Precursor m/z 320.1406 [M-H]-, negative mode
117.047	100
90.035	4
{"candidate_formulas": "C19H19N3O2 (+0.5 ppm), C14H20ClN7 (+3.1 ppm), C11H20FN5O5 (+9.4 ppm); 33 CHNOPSFCl formulas within 10 ppm", "formula": "C19H19N3O2", "rdbe": "12", "groups": "amide; benzene ring; pyrazole", "smiles": "O=C(NC1(c2ccccc2)CCOCC1)c1n[nH]c2ccccc12", "instrument": "Bruker timsTOF Pro 2", "collision_energy": "60 eV", "ccs": "181.8"}
